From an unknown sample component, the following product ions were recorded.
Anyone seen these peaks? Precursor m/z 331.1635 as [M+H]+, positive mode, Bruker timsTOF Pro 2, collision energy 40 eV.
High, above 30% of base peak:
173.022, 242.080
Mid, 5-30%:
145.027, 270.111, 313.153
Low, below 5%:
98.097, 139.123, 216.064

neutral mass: 330.1555
fragments: 270.111 C14H15F3NO+; 242.080 C12H11F3NO+; 173.022 C8H4F3O+
formula: C16H21F3N2O2
rdbe: 6
groups: amide; alcohol; tertiary amine; benzene ring; piperazine; trifluoromethyl
smiles: CC(C)(O)CN1CCN(C(=O)c2ccc(C(F)(F)F)cc2)CC1
